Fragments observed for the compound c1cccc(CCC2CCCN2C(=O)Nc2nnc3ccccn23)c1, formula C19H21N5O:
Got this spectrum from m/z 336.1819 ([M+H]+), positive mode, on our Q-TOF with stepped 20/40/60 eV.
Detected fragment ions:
peak 70.065 0.05 | peak 91.055 0.31 | peak 93.045 0.13 | peak 98.060 0.09 | peak 115.054 0.04 | peak 117.070 0.15 | peak 129.070 0.03 | peak 131.086 0.04 | peak 156.081 0.02 | peak 161.046 1.00 | peak 176.144 0.50 | peak 184.113 0.04 | peak 202.123 0.12 | peak 336.183 0.41
Collision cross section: 180.6
